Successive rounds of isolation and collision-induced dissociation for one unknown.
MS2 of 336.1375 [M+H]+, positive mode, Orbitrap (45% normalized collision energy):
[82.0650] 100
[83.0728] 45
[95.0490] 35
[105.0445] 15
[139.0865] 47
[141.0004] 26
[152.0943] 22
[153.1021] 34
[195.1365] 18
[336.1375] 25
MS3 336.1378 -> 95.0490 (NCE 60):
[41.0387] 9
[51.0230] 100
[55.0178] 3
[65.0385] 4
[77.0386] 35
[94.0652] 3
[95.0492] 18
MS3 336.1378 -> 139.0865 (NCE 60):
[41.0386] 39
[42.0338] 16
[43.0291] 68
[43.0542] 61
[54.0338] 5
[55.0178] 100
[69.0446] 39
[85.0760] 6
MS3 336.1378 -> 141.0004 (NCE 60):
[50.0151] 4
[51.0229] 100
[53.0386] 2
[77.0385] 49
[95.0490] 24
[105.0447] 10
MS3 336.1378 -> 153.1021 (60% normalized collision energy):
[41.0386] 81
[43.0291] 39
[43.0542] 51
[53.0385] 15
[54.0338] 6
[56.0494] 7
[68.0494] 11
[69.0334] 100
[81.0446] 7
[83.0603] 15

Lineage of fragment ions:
C16H22N3O3S+ -(C9H11NO2S)-> C7H11N2O+
C16H22N3O3S+ -(C10H17N3O)-> C6H5O2S+
C16H22N3O3S+ -(C8H9NO2S)-> C8H13N2O+
1. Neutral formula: C16H21N3O3S
2. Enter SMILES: CC(C)c1nnc(C2CCN(S(=O)(=O)c3ccccc3)CC2)o1
